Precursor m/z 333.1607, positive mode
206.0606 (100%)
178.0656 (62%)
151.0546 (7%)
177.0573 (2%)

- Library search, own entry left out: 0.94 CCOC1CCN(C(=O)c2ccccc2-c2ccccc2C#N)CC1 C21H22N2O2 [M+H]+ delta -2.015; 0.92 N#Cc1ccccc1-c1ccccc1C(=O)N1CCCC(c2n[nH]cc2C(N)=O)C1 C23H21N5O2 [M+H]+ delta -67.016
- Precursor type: [M+H]+
- Possible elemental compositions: C13H22ClFN6O (+2.0 ppm), C19H25O3P (-2.1 ppm), C21H20N2O2 (+2.8 ppm), C11H26FN2O6P (+6.5 ppm); 51 CHNOPSFCl formulas within 10 ppm
- Which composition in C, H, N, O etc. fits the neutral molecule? C21H20N2O2
- Proposed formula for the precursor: C21H21N2O2+
- Identify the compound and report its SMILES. C1COCC1C1CN(C(=O)c2ccccc2-c2ccccc2C#N)C1
- Instrument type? Bruker timsTOF Pro 2
- Energy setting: 40 eV
- CCS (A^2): 176.1
